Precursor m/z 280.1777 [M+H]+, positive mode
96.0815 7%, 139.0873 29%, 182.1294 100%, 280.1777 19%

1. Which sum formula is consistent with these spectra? C13H21N5O2
2. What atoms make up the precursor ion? C13H22N5O2+
3. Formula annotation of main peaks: 182.1294 C9H16N3O+, 139.0873 C7H11N2O+, 96.0815 C6H10N+
4. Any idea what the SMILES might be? CCc1noc(CN2CCC(N3CCNC3=O)CC2)n1
5. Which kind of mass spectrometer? Bruker timsTOF Pro 2
6. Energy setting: 20 eV
7. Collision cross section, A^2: 165.4
